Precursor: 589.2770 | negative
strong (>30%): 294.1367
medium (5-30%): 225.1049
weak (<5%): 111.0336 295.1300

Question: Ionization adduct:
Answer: [2M-H]-
Question: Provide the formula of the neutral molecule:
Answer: C16H17N5O
Question: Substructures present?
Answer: amide; benzene ring; indole; piperidine
Question: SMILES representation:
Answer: C1(c2cc3ccccc3[nH]2)CCCCN1C(=O)c1c[nH]nn1
Question: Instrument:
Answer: Bruker timsTOF Pro 2
Question: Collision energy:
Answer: stepped 20/40/60 eV
Question: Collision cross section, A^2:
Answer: 241.4
